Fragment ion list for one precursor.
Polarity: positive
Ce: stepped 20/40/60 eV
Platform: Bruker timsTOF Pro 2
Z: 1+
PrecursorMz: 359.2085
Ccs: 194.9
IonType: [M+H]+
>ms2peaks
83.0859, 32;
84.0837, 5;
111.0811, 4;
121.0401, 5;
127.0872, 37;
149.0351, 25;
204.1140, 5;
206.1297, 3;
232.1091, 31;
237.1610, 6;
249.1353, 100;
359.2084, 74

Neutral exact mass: 358.2005
Which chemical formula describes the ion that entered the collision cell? C19H27N4O3+
Fragment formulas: 249.1353 C12H17N4O2+, 232.1091 C12H14N3O2+, 149.0351 C7H5N2O2+, 127.0872 C6H11N2O+, 83.0859 C6H11+
The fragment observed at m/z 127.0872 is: C6H11N2O+
What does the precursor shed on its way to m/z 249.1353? C7H10O
Elemental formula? C19H26N4O3
RDBE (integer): 9
Which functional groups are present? amide, pyridine, piperidine
Output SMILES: NC(=O)c1ccc(C(=O)N2CCC(NC(=O)C3CCCCC3)CC2)cn1
